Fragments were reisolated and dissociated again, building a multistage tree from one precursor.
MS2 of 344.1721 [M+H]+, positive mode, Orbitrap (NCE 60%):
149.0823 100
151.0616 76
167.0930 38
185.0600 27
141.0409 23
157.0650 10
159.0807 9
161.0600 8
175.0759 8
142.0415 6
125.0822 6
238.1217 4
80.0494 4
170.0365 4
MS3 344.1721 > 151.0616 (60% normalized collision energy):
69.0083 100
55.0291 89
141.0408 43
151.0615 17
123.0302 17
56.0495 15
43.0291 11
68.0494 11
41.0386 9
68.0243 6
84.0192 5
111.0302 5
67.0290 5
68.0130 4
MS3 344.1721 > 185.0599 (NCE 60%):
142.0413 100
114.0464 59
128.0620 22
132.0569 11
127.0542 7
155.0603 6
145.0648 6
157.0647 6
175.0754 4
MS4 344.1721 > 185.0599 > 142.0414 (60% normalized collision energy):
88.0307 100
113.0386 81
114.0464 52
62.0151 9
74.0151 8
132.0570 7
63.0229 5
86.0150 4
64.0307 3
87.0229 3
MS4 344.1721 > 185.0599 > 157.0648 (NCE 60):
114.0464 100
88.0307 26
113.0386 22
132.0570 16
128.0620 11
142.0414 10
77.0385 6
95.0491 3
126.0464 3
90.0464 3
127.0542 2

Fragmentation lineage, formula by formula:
C17H22N5O3+ -(C11H15NO2)-> C6H7N4O+
C17H22N5O3+ -(C5H13N5O)-> C12H9O2+ -(C2H3O)-> C10H6O+
C17H22N5O3+ -(C5H13N5O)-> C12H9O2+ -(CO)-> C11H9O+
1. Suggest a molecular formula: C17H21N5O3
2. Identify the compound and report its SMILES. COc1ccc(C2C(C(N)=O)=C(C)Nc3nc(CCCO)nn32)cc1
